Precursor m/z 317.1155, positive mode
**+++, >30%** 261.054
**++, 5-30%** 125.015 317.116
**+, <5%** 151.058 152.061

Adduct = [M+H]+
Formula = C16H17ClN4O
Fragments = 261.054 C12H10ClN4O+; 125.015 C7H6Cl+
Groups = benzene ring; pyrazole; pyrimidine; aryl chloride
Smiles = CC(C)(C)n1ncc2c(=O)n(Cc3ccccc3Cl)cnc21
Instrument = Orbitrap ID-X
Collision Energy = NCE 20
